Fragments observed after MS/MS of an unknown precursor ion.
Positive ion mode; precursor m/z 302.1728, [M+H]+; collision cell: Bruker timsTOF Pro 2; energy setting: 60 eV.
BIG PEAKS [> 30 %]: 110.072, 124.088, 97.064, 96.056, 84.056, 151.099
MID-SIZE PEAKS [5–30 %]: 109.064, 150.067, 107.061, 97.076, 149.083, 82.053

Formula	C14H19N7O
Smiles	CCc1ncc(NC(=O)C2Cn3c(C)nnc3CN2C)cn1
Name	N-(2-ethylpyrimidin-5-yl)-3,7-dimethyl-5H,6H,7H,8H-[1,2,4]triazolo[4,3-a]pyrazine-6-carboxamide
